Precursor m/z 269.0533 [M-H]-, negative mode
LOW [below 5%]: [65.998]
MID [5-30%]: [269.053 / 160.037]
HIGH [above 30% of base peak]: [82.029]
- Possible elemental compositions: C9H10N4O6 (+2.0 ppm), C11H20Cl2OS (-2.3 ppm), C7H12F2N4O3S (+2.8 ppm), C12H9F3N2O2 (-3.8 ppm); 17 CHNOPSFCl formulas within 5 ppm
- Composition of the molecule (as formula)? C12H9F3N2O2
- Identify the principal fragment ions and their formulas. 82.029 C4H4NO-, 65.998 C3NO-
- Ring/double-bond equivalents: 8
- Identify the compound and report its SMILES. Cc1oncc1C(=O)Nc1ccc(C(F)(F)F)cc1
- Compound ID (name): leflunomide
- Instrument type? Orbitrap ID-X
- CE: 20% (normalized)
